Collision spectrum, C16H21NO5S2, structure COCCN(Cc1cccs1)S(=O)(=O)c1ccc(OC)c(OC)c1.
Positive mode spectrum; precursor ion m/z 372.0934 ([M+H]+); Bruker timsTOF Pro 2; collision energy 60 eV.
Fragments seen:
97.011:100 121.029:17 159.027:28 171.027:27 187.022:80 189.038:17 204.977:26 234.989:20
Ion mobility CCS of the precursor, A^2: 177.1
